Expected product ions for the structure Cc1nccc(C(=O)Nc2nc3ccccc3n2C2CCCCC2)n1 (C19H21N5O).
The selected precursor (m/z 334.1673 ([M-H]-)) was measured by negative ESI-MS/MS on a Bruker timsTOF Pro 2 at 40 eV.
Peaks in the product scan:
above 30% of base peak at m/z 158.0366 [C8H4N3O-] / 252.0894 [C13H10N5O-].
5-30% at m/z 334.1687 [C19H20N5O-] / 224.0946 [C12H10N5-].
below 5% at m/z 93.0456 [C5H5N2-] / 183.0674 / 132.0563 [C7H6N3-] / 250.0745 [C13H8N5O-].
Ion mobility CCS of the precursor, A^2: 185.5
